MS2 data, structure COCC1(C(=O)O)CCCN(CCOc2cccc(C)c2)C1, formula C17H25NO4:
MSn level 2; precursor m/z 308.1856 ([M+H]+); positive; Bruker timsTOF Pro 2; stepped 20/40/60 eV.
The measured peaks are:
<mzs>82.066 91.055 94.066 95.073 96.081 107.086 108.082 110.097 122.097 123.105 124.112 135.081 178.123 200.129 230.154 262.181 276.160 290.176 308.187</mzs>
<intensities>2.8 7.5 3.2 6.8 11.7 2.5 4.2 6.0 5.2 5.9 5.2 6.6 9.8 8.6 25.9 22.6 2.2 10.6 100.0</intensities>
<ann>"C5H8N+" "C7H7+" "C6H8N+" "C6H9N+" "C6H10N+" "C8H11+" "C7H10N+" "C7H12N+" "C8H12N+" "C8H13N+" "C8H14N+" "C9H11O+" "C11H16NO+" "C10H18NO3+" "C15H20NO+" "C16H24NO2+" "C16H22NO3+" "C17H24NO3+" "C17H26NO4+"</ann>
Collision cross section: 176.2
